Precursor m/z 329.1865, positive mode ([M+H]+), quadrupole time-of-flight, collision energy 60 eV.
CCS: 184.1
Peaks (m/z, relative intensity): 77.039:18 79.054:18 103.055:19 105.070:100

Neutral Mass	328.1787
Formula	C19H24N2O3
Rdbe	9
Name	4-(3-cyclopropyl-3-hydroxyazetidine-1-carbonyl)-1-[(4-methylphenyl)methyl]pyrrolidin-2-one
Smiles	C1C(=O)N(Cc2ccc(C)cc2)CC1C(=O)N1CC(O)(C2CC2)C1
